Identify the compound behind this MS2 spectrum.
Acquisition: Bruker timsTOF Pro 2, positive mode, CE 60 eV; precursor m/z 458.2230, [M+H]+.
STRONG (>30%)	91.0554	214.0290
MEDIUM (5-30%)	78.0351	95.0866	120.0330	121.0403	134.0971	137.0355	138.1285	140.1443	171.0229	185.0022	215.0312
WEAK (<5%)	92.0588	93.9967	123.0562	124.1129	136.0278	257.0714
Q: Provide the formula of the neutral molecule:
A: C23H31N5O3S
Q: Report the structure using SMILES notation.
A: CNS(=O)(=O)c1ccc(NC(=O)N2CCN(Cc3ccccc3)C3(CCCCC3)C2)nc1
